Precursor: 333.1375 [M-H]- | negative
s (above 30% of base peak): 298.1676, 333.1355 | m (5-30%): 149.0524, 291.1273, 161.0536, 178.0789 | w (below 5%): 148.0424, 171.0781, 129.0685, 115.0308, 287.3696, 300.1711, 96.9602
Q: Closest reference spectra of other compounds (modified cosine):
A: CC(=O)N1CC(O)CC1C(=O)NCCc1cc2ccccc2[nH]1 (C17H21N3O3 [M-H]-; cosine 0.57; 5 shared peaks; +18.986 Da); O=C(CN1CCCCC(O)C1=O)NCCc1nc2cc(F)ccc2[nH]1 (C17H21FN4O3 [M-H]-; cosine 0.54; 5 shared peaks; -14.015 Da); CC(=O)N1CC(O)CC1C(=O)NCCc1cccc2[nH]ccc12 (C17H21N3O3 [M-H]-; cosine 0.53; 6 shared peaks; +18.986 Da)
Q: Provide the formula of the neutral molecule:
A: C16H19FN4O3
Q: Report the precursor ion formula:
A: C16H18FN4O3-
Q: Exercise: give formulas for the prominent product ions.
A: 291.1273 C14H16FN4O2-; 161.0536 C9H6FN2-; 149.0524 C8H6FN2-
Q: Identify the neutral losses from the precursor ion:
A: C2H2O (ketene) to 291.1273
Q: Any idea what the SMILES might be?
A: CC(=O)N1CC(O)CC1C(=O)NCCc1nc2cc(F)ccc2[nH]1
Q: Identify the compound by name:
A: (2R,4R)-1-acetyl-N-[2-(5-fluoro-1H-1,3-benzodiazol-2-yl)ethyl]-4-hydroxypyrrolidine-2-carboxamide
Q: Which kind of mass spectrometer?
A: Bruker timsTOF Pro 2
Q: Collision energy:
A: 20/40/60 eV combined
Q: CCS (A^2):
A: 196.2
